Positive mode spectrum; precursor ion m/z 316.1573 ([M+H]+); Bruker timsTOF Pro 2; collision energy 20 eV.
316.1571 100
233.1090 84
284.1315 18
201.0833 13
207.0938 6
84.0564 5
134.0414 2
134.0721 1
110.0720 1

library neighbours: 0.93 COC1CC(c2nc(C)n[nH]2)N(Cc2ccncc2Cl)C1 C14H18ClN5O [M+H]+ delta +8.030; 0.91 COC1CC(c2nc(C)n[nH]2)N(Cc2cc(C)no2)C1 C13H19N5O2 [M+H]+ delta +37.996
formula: C16H18FN5O
groups: methoxy, tertiary amine, nitrile, benzene ring, pyrrolidine, aryl fluoride
smiles: COC1CC(c2nc(C)n[nH]2)N(Cc2ccc(C#N)c(F)c2)C1
